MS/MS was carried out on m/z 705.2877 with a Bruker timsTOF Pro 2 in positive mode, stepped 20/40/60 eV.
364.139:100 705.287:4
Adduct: [2M+Na]+
Formula: C17H19N5O3
